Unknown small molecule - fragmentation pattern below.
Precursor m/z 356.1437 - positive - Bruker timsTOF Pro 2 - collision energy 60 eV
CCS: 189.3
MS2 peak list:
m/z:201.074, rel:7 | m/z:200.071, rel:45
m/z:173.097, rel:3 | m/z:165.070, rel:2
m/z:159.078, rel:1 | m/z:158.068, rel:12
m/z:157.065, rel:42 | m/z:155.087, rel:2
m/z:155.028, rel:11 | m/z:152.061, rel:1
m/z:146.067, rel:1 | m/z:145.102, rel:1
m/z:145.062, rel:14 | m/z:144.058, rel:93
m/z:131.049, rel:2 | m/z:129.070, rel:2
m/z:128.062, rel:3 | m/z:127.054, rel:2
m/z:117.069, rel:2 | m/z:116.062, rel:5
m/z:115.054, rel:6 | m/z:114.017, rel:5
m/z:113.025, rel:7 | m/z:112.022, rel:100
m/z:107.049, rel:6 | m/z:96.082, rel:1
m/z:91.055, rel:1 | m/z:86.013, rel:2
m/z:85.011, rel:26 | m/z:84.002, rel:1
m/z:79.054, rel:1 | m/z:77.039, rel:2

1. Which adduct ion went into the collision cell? [M+H]+
2. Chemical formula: C19H21N3O2S
3. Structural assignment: O=C(NCCc1cscn1)N1CCC2(C=Cc3ccccc3O2)CC1
